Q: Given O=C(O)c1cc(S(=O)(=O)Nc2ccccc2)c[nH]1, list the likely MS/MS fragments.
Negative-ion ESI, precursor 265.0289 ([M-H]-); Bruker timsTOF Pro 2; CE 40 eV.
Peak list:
MZ: 64.0196 65.0271 66.0351 81.0222 90.0347 91.0428 92.0505 109.0168 116.0511 117.0458 128.9890 155.0046 157.0770
abundance: 2 3 7 42 7 100 29 7 4 30 33 4 3
label: [C4H2N-] [C4H3N-] [C4H4N-] [C4H3NO-] [C6H4N-] [C6H5N-] [C6H6N-] [C5H3NO2-] - - [C4H3NO2S-] [C6H5NO2S-] -
Ion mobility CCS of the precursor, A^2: 152.2
